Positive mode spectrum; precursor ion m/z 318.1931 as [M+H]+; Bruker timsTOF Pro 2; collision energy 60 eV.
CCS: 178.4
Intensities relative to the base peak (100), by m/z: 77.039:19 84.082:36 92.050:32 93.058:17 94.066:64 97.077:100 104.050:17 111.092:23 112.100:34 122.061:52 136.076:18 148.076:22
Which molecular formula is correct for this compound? C16H23N5O2
Structure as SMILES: COc1cc(CN2CCN(C(C)c3nc(C)no3)CC2)ccn1
Compound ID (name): 1-[(2-methoxypyridin-4-yl)methyl]-4-[1-(3-methyl-1,2,4-oxadiazol-5-yl)ethyl]piperazine
